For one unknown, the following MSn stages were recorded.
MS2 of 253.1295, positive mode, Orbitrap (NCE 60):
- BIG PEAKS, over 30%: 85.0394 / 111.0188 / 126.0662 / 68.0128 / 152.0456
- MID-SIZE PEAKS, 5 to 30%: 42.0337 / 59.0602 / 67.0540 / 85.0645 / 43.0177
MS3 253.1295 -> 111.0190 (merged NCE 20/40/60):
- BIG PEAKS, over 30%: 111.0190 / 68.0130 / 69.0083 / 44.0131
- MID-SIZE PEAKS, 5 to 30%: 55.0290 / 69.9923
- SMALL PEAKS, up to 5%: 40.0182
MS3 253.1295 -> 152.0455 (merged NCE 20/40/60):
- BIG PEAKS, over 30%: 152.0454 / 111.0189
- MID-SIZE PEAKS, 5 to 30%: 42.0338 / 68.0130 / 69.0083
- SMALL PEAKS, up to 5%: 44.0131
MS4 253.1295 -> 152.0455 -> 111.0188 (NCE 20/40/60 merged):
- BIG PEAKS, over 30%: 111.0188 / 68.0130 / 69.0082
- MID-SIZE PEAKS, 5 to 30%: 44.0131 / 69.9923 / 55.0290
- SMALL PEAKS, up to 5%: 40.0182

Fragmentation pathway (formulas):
C11H17N4O3+ -(C5H11NO)-> C6H6N3O2+ -(C2H3N)-> C4H3N2O2+
State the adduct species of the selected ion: [M+H]+. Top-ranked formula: C11H16N4O3. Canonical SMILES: COc1cc(NC(=O)NCC2CCCO2)ncn1.
